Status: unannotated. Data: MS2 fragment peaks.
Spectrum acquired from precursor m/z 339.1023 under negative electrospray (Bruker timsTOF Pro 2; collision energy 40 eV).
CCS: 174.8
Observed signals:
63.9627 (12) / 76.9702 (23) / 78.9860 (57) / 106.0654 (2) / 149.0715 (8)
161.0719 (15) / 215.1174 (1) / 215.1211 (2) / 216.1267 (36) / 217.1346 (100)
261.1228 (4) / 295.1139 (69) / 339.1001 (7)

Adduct [M-H]- -> M = 339.1023 + 1.0073 = 340.1096 Da
10 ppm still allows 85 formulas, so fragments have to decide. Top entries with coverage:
C14H26FO2PS2 0.0 ppm, 97%
C15H20N2O5S +0.8 ppm, 100%
C9H21N6O4PS +3.9 ppm, 100%
Candidate C15H20N2O5S preferred (+0.8 ppm, RDBE 7); candidates such as C9H21N6O4PS achieve the same coverage only with more heteroatom kinds.
Fragment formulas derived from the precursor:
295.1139 C14H19N2O3S-, loss of carbon dioxide (CO2)
261.1228 C14H17N2O3-, loss of CH2O2S
217.1346 C13H17N2O-, loss of C2H2O4S
161.0719 C9H9N2O-, loss of C6H10O4S
149.0715 C8H9N2O-, loss of C7H10O4S
78.9860 CH3O2S-, loss of C14H16N2O3
76.9702 CHO2S-, loss of C14H18N2O3
63.9627 O2S-, loss of C15H19N2O3
Annotated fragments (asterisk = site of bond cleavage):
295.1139 *C1CCCN(C(=O)c2ccc(C)c(NS(C)(=O)=O)c2)C1
261.1228 *Nc1cc(C(=O)N2CCCC(C(=O)O)C2)ccc1C
217.1346 *Nc1cc(C(=O)N2CCCC(*)C2)ccc1C
78.9860 *S(C)(=O)=O
Compound: Cc1ccc(C(=O)N2CCCC(C(=O)O)C2)cc1NS(C)(=O)=O; Formula: C15H20N2O5S
